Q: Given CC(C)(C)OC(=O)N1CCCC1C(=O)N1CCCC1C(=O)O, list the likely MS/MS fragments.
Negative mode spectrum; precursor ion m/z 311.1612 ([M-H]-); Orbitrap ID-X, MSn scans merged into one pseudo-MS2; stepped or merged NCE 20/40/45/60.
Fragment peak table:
HIGH (>30%):
114.056 [C5H8NO2-], 165.067 [C8H9N2O2-], 311.160 [C15H23N2O5-]
MID (5-30%):
41.998 [CNO-], 57.034 [C3H5O-], 73.065 [C4H9O-], 193.098 [C10H13N2O2-], 211.109 [C10H15N2O3-]
LOW (<5%):
40.019 [C2H2N-], 124.040 [C6H6NO2-], 137.035 [C6H5N2O2-], 165.102 [C9H13N2O-]
